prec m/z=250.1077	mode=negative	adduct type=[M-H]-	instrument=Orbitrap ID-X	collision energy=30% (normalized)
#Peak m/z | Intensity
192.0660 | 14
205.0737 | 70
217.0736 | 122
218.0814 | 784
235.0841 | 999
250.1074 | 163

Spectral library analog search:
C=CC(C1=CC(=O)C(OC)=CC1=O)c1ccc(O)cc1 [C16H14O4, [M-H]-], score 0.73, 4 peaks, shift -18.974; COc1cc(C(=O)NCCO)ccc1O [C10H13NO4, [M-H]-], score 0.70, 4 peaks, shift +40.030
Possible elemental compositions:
C8H18ClN5O2 (+0.3 ppm), C7H18N5O3P (+1.0 ppm), C11H19F2NOS (-2.3 ppm), C14H18FNS (+2.3 ppm), C13H17NO4 (-3.1 ppm)
MolecularFormula:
C13H17NO4
Which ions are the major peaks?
235.0841 C12H13NO4-, 218.0814 C12H12NO3-, 217.0736 C12H11NO3-, 205.0737 C11H11NO3-
Compound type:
Benzenoids > Benzene and substituted derivatives > Benzoic acids and derivatives
Q: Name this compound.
Alibendol
Enter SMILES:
C=CCc1cc(OC)c(O)c(C(=O)NCCO)c1
